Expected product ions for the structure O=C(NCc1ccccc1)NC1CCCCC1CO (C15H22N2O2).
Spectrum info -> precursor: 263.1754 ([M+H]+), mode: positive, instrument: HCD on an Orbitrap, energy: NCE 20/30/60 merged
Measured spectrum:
strong (>30%): 95.085 130.122
medium (5-30%): 55.054 67.054 91.054 108.080 263.175
weak (<5%): 93.070 151.086
